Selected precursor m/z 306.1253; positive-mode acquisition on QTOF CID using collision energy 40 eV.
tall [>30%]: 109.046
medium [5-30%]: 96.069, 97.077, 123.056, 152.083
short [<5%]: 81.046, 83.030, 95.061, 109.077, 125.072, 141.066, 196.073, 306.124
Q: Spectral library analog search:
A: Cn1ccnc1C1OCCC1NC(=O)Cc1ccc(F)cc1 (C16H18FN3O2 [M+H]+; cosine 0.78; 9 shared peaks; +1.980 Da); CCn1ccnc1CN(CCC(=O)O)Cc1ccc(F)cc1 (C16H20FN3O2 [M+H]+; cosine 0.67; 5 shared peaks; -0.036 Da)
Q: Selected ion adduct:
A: [M+H]+
Q: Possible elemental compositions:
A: C15H16FN3O3 (+1.5 ppm), C12H17F2N3O4 (-2.3 ppm), C13H13F2N7 (-6.6 ppm), C10H19N5O4S (+7.4 ppm), C8H19N9S2 (-8.1 ppm); 41 CHNOPSFCl formulas within 10 ppm
Q: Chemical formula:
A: C15H16FN3O3
Q: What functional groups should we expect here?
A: carboxylic acid; amide; benzene ring; pyrazole; aryl fluoride
Q: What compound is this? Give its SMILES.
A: Cc1cc(C(=O)N(CC(=O)O)Cc2ccc(F)cc2)n(C)n1
